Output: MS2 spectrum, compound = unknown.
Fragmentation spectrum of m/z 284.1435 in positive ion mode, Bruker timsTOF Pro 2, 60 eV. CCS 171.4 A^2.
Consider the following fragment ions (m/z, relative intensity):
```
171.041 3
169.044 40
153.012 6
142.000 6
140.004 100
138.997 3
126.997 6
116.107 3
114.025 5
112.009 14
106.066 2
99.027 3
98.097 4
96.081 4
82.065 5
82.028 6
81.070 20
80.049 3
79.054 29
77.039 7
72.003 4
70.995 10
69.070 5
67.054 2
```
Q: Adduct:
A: [M+H]+
Q: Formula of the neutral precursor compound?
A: C13H21N3O2S
Q: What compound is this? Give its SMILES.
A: CCCc1csc(NC(=O)N2CCC(CO)CC2)n1
Q: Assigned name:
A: 4-(hydroxymethyl)-N-(4-propyl-1,3-thiazol-2-yl)piperidine-1-carboxamide
